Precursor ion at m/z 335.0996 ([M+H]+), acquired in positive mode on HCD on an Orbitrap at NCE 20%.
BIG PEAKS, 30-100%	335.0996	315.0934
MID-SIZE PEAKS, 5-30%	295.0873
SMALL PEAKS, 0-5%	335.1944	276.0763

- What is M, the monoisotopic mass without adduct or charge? 334.0929
- Proposed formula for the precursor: C17H14F3N2O2+
- Fragment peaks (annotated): 315.0934 C17H13F2N2O2+; 295.0873 C17H12FN2O2+
- Determine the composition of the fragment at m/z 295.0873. C17H12FN2O2+
- Annotated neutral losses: FH (hydrogen fluoride) to 315.0934
- Formula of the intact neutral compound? C17H13F3N2O2
- What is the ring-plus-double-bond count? 11
- Contained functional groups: amide; lactam; benzene ring; trifluoromethyl
- Resolved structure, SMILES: CN1C(=O)Cc2cc(NC(=O)c3ccccc3C(F)(F)F)ccc21
